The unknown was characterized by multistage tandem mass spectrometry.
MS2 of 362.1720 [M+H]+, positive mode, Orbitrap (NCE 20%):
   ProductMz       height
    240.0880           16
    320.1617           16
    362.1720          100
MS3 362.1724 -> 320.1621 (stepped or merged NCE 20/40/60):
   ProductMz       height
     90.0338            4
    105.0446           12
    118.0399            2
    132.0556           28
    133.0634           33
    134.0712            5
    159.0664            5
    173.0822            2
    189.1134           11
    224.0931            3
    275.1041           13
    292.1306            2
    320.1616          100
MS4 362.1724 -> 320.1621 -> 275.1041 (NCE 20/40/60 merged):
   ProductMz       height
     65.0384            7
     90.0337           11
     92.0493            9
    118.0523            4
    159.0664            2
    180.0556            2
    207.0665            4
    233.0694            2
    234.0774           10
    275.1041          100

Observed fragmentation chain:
C19H20N7O+ -(C2H2O)-> C17H18N7+ -(C2H7N)-> C15H11N6+
formula	C19H19N7O
name	1-(1H-1,3-BENZODIAZOL-2-YL)-4-(1-ETHYL-1H-PYRAZOL-4-YL)-3-METHYL-1H,4H,5H,6H,7H-PYRAZOLO[3,4-B]PYRIDIN-6-ONE
smiles	CCn1cc(C2CC(=O)Nc3c2c(C)nn3-c2nc3ccccc3[nH]2)cn1
